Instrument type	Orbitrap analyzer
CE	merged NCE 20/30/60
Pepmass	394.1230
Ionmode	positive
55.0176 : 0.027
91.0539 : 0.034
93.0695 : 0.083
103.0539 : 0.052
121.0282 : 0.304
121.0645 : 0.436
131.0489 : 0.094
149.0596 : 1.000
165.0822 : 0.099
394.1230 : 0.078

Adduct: [M+H]+
Formula: C18H20FN3O4S
Smiles: O=S1(=O)N(C)c2ccc(F)cc2N1CCNC(=O)c1ccccc1OCC
